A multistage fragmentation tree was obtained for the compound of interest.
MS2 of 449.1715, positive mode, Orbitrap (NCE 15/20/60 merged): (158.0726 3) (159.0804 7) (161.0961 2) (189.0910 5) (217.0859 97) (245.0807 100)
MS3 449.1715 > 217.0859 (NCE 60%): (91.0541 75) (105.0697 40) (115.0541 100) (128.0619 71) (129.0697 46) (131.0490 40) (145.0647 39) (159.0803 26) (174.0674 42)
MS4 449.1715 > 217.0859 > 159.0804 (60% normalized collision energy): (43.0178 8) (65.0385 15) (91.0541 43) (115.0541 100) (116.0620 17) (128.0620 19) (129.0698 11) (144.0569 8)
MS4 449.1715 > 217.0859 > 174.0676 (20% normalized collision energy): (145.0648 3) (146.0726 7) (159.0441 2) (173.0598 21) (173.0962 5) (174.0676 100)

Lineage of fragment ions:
C25H25N2O6+ -(C12H12N2O3)-> C13H13O3+ -(C2H2O2)-> C11H11O+
C25H25N2O6+ -(C12H12N2O3)-> C13H13O3+ -(C2H3O)-> C11H10O2+
Question: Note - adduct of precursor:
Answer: [M+H]+
Question: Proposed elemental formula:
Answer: C25H24N2O6
Question: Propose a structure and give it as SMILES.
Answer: C(C(=O)NC(Cc1c[nH]c2ccccc12)C(=O)O)c1c(C)c2c(OC)cc(C)cc2oc1=O
Question: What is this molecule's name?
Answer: EiM07-29535
